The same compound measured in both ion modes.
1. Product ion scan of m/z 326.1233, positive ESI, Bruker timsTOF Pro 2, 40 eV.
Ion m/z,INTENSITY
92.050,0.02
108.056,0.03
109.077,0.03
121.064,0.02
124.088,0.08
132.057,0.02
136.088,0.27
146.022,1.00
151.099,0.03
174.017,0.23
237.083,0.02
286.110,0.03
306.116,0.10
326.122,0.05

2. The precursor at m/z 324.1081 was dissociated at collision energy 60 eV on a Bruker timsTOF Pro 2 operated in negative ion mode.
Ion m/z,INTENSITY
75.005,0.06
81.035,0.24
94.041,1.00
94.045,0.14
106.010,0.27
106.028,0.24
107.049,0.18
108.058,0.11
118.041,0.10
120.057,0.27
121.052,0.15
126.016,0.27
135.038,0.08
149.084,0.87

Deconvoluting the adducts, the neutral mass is 325.1160 from 326.1233 as [M+H]+; 325.1154 from 324.1081 as [M-H]-.
{"formula": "C14H14F3N5O", "fragments": "from the [M+H]+ precursor, 306.116 C14H14F2N5O+, 174.017 C7H3F3NO+, 146.022 C6H3F3N+", "smiles": "c1(C(F)(F)F)cccnc1C(=O)N1CCCC(c2nnc[nH]2)C1", "name": "2-[3-(4H-1,2,4-triazol-3-yl)piperidine-1-carbonyl]-3-(trifluoromethyl)pyridine"}
